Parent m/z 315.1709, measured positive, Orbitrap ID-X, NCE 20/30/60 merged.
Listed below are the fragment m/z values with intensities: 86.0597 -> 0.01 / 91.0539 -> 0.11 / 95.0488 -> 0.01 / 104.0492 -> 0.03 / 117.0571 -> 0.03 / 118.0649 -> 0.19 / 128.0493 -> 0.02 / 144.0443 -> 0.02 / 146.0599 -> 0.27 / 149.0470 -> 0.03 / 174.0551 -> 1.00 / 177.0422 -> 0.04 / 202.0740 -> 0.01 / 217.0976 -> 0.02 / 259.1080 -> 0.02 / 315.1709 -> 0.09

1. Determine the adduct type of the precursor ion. [M+H]+
2. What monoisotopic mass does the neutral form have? 314.1630
3. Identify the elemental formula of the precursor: C18H23N2O3+
4. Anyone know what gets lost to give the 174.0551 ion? C8H15NO
5. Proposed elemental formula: C18H22N2O3
6. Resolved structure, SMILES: COc1c(C(=O)N2CCOCC2CC2CC2)[nH]c2ccccc12
